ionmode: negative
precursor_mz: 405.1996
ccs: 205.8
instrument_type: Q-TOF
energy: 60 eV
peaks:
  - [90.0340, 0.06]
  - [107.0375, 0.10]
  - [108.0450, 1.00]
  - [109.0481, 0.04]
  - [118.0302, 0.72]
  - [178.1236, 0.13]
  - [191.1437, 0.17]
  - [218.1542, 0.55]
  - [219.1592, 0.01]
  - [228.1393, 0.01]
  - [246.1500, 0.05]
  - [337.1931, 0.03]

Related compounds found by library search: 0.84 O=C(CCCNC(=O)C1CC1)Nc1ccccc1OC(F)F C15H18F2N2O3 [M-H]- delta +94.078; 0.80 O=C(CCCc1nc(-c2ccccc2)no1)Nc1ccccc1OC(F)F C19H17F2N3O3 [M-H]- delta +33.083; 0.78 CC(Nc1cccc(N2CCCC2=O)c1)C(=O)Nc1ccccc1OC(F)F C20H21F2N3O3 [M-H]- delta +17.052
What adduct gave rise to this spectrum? [M-H]-
Neutral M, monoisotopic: 406.2068
Which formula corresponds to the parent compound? C22H28F2N2O3
Q: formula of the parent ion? C22H27F2N2O3-
Q: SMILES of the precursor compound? O=C(CCCNC(=O)C12CC3CC(CC(C3)C1)C2)Nc1ccccc1OC(F)F
